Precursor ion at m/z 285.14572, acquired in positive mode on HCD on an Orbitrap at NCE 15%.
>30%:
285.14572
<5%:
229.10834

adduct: [M+H]+
neutral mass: 284.1386
formula: C14H16N6O
groups: piperidine; pyrimidine
smiles: Cc1noc(C2CCCN(c3ncnc4[nH]ccc34)C2)n1
